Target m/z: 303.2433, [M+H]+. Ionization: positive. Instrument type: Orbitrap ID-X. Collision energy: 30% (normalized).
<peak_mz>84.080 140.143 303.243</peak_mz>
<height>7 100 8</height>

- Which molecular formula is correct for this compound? C19H30N2O
- Write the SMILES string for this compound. Cc1cc(C)c(NC(=O)C2CCCN2CCC(C)C)c(C)c1
